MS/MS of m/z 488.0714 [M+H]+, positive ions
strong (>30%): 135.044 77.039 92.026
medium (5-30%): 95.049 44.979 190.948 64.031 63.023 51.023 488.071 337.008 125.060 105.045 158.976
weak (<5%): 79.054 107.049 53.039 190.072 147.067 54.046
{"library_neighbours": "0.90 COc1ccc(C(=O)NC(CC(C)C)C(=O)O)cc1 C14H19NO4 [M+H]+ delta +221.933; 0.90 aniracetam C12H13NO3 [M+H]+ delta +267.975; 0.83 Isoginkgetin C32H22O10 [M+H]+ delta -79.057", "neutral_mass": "487.0637", "candidate_formulas": "C22H19Cl2N5O2S (+1.0 ppm), C14H23Cl2N7O4S2 (+2.3 ppm), C15H22Cl2F3NO9 (+3.6 ppm), C23H20Cl2N3O3P (+4.5 ppm), C23H14ClN7O2S (+4.7 ppm); 222 CHNOPSFCl formulas within 5 ppm", "formula": "C22H19Cl2N5O2S", "fragments": "190.948 C7H5Cl2S+, 158.976 C7H5Cl2+, 135.044 C8H7O2+, 95.049 C6H7O+, 77.039 C6H5+, 64.031 C5H4+, 63.023 C5H3+, 44.979 CHS+", "smiles": "COc1ccc(C(=O)NCCc2nnc3ccc(SCc4ccc(Cl)cc4Cl)nn23)cc1", "instrument": "Orbitrap ID-X, MSn scans merged into one pseudo-MS2", "collision_energy": "NCE 20/30/40/60 merged"}
